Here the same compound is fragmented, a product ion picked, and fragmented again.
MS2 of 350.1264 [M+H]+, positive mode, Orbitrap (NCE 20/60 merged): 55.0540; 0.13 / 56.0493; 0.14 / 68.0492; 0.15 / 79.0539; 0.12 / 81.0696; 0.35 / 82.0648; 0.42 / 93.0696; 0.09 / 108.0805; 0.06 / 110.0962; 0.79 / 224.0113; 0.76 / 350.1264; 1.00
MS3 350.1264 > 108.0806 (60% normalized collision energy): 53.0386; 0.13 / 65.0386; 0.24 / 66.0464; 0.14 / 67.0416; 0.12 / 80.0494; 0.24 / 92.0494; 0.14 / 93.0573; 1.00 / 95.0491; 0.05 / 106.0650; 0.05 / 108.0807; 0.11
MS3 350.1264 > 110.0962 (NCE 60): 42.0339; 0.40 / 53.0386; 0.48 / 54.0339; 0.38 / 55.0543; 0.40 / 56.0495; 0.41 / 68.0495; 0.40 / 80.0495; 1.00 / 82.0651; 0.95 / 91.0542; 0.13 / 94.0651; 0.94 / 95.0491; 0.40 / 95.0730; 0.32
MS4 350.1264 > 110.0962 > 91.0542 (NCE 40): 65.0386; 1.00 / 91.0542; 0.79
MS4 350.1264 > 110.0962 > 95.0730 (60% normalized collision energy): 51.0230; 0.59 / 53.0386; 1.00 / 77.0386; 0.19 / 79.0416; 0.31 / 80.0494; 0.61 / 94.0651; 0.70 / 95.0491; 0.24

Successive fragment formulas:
C17H21ClN3O3+ -(C10H11ClN2O3)-> C7H10N+
C17H21ClN3O3+ -(C10H9ClN2O3)-> C7H12N+ -(H5N)-> C7H7+
C17H21ClN3O3+ -(C10H9ClN2O3)-> C7H12N+ -(CH3)-> C6H9N+
FORMULA: C17H20ClN3O3
CLASS: Organoheterocyclic compounds > Benzoxazines > Benzoxazinones
SMILES: CN1C(=O)COc2c(C(=O)NC3CN4CCC3CC4)cc(Cl)cc21
NAME: Azasetron
